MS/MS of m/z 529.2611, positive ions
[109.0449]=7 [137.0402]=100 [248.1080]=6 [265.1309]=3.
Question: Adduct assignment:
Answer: [2M+H]+
Question: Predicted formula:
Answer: C14H17FN2O2
Question: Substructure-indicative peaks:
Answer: 109.0449 = fluorobenzyl
Question: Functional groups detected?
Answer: amide, benzene ring, pyrrolidine, aryl fluoride
Question: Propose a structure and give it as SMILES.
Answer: Cc1cc(F)cc(C(=O)N2CC(C)C(C(N)=O)C2)c1
Question: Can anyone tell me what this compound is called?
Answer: (3S,4S)-1-(3-fluoro-5-methylbenzoyl)-4-methylpyrrolidine-3-carboxamide
Question: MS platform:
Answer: Bruker timsTOF Pro 2
Question: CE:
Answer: 60 eV
Question: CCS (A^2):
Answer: 226.6
